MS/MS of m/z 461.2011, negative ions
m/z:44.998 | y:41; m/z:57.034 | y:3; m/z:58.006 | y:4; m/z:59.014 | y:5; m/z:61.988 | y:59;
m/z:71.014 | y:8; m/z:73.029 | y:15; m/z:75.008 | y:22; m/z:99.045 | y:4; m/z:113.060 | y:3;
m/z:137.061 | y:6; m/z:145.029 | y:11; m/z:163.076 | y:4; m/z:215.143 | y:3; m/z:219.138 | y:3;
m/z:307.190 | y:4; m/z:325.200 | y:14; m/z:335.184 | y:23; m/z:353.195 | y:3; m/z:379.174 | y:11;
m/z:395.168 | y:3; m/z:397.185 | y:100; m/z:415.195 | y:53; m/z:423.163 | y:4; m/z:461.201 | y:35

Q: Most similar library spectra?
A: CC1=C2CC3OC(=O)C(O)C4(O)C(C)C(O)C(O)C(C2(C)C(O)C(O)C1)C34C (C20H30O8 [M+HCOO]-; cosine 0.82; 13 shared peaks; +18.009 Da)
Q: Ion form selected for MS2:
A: [M+HCOO]-
Q: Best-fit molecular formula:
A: C20H32O9
Q: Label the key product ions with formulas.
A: 415.195 C20H31O9-, 397.185 C20H29O8-, 335.184 C19H27O5-, 75.008 C2H3O3-, 44.998 CHO2-
Q: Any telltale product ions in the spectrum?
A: 59.014 = acetate or sugar cross-ring ion
Q: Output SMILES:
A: CC1C(O)C(O)C2C3(C)C(O)C(O)CC(C)(O)C3CC3OC(=O)C(O)C1(O)C32C
Q: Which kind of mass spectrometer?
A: Orbitrap ID-X, MSn scans merged into one pseudo-MS2
Q: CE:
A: merged NCE 20/30/40/60
